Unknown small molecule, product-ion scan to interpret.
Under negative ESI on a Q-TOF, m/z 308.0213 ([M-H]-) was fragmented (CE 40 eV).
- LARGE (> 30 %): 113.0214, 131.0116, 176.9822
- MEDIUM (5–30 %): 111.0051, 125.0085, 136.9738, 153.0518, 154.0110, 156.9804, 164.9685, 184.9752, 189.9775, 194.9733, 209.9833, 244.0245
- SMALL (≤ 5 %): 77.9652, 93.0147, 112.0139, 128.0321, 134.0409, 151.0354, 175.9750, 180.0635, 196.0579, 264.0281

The [M-H]- assignment implies a neutral mass of 308.0213 + 1.0073 = 309.0286 Da.
Accurate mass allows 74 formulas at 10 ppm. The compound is C11H10F3NO4S (+1.0 ppm, 6 rings plus double bonds).
My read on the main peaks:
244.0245 C10H8F2NO2S-, loss of CHFO2
189.9775 C6H2F2NO2S-, loss of C5H7FO2
184.9752 C7HF2NOS-, loss of C4H8FO3
176.9822 C6H3F2O2S-, loss of C5H6FNO2
131.0116 C6H2F3-, loss of C5H7NO4S
113.0214 C6H3F2-, loss of C5H6FNO4S
111.0051 C6HF2-, loss of C5H8FNO4S
The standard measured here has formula C11H10F3NO4S and structure c1(S(=O)(=O)N2CCC(C(=O)O)C2)ccc(F)c(F)c1F.
